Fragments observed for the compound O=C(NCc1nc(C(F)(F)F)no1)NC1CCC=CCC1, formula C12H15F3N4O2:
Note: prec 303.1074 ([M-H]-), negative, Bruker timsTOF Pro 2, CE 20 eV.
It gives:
Weak (<5%):
171.9981 [C5F2N3O2-]
Medium (5-30%):
71.0240 [C2H3N2O-] 303.1051 [C12H14F3N4O2-]
Strong (>30%):
166.0232 [C4H3F3N3O-] 192.0027 [C5HF3N3O2-]
CCS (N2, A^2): 180.3
